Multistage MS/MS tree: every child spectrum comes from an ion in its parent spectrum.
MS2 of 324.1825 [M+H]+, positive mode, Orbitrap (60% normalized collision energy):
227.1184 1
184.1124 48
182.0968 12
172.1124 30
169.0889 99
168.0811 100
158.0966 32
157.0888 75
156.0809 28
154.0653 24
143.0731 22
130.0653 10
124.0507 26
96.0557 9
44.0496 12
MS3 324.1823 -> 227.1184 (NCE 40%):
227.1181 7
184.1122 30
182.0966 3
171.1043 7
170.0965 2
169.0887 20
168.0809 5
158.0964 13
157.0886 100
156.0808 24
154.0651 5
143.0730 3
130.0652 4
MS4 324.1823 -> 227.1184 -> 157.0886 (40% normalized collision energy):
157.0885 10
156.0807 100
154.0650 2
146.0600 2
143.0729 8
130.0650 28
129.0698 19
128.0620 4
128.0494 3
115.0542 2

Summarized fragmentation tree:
C18H22N5O+ -(C4H7N3)-> C14H15N2O+ -(C3H4NO)-> C11H11N+
Formula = C18H21N5O
Smiles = CC1=Nc2ccccc2C12CCN(C(=O)Nc1cnn(C)c1)CC2
